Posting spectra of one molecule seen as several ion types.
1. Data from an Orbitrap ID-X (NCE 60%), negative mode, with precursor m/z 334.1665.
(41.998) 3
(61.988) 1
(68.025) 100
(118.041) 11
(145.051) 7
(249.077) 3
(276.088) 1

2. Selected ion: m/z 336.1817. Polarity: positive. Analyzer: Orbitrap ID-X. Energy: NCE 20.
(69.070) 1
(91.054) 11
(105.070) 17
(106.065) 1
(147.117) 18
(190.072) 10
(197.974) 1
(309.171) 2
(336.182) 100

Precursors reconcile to 335.1738 from 334.1665 as [M-H]-, 335.1744 from 336.1817 as [M+H]+.
Question: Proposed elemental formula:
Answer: C19H21N5O
Question: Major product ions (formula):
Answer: from the [M-H]- precursor, 145.051 C7H5N4-; 68.025 C2H2N3-; 41.998 CNO-
Question: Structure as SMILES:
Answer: CC(C)(C)C(NC(=O)c1ccnc(-n2cncn2)c1)c1ccccc1
